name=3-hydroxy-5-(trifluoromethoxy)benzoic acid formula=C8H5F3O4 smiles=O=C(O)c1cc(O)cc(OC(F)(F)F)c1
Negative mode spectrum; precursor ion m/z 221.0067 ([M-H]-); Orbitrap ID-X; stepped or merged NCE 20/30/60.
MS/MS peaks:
mz 63.0235 intensity 354 (C5H3-)
mz 65.0027 intensity 23
mz 84.9901 intensity 864 (CF3O-)
mz 91.0185 intensity 1000 (C6H3O-)
mz 111.0247 intensity 90
mz 177.0163 intensity 59 (C7H4F3O2-)
mz 221.0060 intensity 553 (C8H4F3O4-)
